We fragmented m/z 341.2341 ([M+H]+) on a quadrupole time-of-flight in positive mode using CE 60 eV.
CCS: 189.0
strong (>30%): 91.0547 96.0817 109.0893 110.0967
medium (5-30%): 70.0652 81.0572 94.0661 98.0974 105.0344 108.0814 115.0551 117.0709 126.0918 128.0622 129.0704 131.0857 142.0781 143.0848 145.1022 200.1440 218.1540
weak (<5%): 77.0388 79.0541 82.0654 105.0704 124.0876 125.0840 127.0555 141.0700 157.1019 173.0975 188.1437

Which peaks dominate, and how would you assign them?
218.1540 C14H20NO+, 129.0704 C10H9+, 128.0622 C10H8+, 110.0967 C7H12N+, 109.0893 C7H11N+, 108.0814 C7H10N+, 96.0817 C6H10N+, 91.0547 C7H7+
m/z 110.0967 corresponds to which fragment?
C7H12N+
Which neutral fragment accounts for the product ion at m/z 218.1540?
C6H9N3
What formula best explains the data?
C20H28N4O
Total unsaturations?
9
What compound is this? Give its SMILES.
OCC1(Cc2ccccc2)CCN(Cc2nnc3n2CCCC3)CC1
